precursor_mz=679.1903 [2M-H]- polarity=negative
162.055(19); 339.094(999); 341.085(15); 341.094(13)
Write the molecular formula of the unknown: C17H16N4O2S
In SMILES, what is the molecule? O=C(c1cccc(O)c1)N1CCN(c2ncnc3ccsc23)CC1
Instrument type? Bruker timsTOF Pro 2
Collision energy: 40 eV
CCS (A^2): 250.8
